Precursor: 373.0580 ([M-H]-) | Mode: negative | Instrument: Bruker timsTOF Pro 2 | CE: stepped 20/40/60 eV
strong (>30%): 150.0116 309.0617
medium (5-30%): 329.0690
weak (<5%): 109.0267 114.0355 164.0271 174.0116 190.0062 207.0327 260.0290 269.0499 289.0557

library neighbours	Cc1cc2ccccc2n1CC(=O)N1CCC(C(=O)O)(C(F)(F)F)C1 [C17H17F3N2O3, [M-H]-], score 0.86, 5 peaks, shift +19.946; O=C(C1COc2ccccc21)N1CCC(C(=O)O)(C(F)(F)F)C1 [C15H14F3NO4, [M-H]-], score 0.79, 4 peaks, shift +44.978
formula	C16H14ClF3N2O3
groups	carboxylic acid; amide; benzene ring; indole; pyrrolidine; trifluoromethyl; aryl chloride
name	1-[2-(6-chloro-1H-indol-1-yl)acetyl]-3-(trifluoromethyl)pyrrolidine-3-carboxylic acid
smiles	O=C(Cn1ccc2ccc(Cl)cc21)N1CCC(C(=O)O)(C(F)(F)F)C1
